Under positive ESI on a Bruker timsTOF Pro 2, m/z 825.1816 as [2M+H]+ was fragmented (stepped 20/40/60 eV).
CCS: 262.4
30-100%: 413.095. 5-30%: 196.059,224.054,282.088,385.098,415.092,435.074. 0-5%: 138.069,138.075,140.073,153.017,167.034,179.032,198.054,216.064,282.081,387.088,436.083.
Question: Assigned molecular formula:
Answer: C19H16F4N2O2S
Question: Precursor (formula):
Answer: C38H33F8N4O4S2+
Question: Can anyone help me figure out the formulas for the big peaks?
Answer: 196.059 C10H11FNS+
Question: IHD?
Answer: 11
Question: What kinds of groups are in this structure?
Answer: amide; lactam; thioether; benzene ring; trifluoromethyl; aryl fluoride
Question: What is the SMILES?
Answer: O=C(Nc1cccc(C(F)(F)F)c1)C1CSC(Cc2ccccc2F)C(=O)N1
